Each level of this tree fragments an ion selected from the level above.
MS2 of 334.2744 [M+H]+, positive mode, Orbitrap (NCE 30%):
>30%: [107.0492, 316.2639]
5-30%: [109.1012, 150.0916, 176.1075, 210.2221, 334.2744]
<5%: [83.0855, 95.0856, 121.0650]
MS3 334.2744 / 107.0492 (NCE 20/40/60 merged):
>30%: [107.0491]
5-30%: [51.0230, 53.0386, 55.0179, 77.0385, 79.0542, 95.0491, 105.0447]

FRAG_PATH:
C21H36NO2+, minus C14H29NO gives C7H7O+
{"formula": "C21H35NO2", "name": "4-[(E)-3-Hydroxy-8,10-dimethyl-2-(methylamino)dodec-6-enyl]phenol", "smiles": "CCC(C)CC(C)C=CCCC(O)C(Cc1ccc(O)cc1)NC", "reported_from": "Pseudallescheria boydii"}
